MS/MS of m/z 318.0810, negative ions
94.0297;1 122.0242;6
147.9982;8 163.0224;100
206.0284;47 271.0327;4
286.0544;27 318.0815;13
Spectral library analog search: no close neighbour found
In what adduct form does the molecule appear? [M-H]-
Mass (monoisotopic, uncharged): 319.0878
Formula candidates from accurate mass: C16H17NO4S (+1.4 ppm), C12H16F2N3O3P (-4.6 ppm), C9H20ClFN3O4P (+5.9 ppm), C9H17F3N3O4P (-8.2 ppm); 57 CHNOPSFCl formulas within 10 ppm
Which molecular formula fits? C16H17NO4S
Any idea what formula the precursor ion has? C16H16NO4S-
Assigned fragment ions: 286.0544 C15H12NO3S-; 271.0327 C14H9NO3S-; 206.0284 C10H8NO2S-; 163.0224 C9H7OS-; 147.9982 C8H4OS-; 122.0242 C6H4NO2-
Name: methyl 2-[1-(6-methoxy-1-benzothiophene-2-amido)cyclopropyl]acetate
Predicted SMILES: COC(=O)CC1(NC(=O)c2cc3ccc(OC)cc3s2)CC1
MS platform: Bruker timsTOF Pro 2
Collision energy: 20 eV
CCS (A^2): 179.7
